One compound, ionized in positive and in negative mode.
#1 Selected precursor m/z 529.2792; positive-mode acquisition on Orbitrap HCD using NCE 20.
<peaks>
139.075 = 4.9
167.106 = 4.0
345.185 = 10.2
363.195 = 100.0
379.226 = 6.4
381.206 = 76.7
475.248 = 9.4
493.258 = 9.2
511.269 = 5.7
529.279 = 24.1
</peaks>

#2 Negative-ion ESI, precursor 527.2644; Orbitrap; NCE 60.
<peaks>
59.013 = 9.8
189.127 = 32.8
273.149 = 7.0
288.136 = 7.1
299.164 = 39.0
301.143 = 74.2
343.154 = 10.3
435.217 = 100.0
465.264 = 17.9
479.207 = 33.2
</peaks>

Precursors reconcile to 528.2719 from 529.2792 as [M+H]+, 528.2717 from 527.2644 as [M-H]-.
formula: C30H40O8
fragments: from the [M-H]- precursor, 479.207 C28H31O7-, 435.217 C27H31O5-, 301.143 C18H21O4-, 299.164 C19H23O3-, 189.127 C13H17O-
class: Lipids and lipid-like molecules / Steroids and steroid derivatives
name: Deacetyl ganoderic acid F
smiles: CC(CC(=O)CC(C)C1CC(=O)C2(C)C3=C(C(=O)C(O)C12C)C1(C)CCC(=O)C(C)(C)C1CC3=O)C(=O)O
